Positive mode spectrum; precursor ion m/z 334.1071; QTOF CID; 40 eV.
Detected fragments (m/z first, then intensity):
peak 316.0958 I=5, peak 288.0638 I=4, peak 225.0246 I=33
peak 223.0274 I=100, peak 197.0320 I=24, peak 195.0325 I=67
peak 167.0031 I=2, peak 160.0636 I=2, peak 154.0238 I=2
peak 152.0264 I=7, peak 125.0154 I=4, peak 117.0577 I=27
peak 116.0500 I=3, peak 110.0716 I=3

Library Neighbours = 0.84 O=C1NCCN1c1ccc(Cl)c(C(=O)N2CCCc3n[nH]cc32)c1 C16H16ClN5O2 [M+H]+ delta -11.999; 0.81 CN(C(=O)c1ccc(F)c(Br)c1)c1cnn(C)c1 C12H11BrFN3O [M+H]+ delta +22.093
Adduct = [M+H]+
Candidate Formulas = C15H16ClN5O2 (+1.7 ppm), C9H18ClF2N5O4 (-5.1 ppm), C11H20N5O3PS (-7.9 ppm), C12H20ClN5O2S (-8.4 ppm), C8H21ClN5O5P (+8.8 ppm); 74 CHNOPSFCl formulas within 10 ppm
Formula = C15H16ClN5O2
Fragments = 316.0958 C15H15ClN5O+, 223.0274 C10H8ClN2O2+, 195.0325 C9H8ClN2O+, 152.0264 C8H7ClN+, 117.0577 C8H7N+
Neutral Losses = H2O (water) to 316.0958
Smiles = CCn1cc(NC(=O)c2cc(N3CCNC3=O)ccc2Cl)cn1
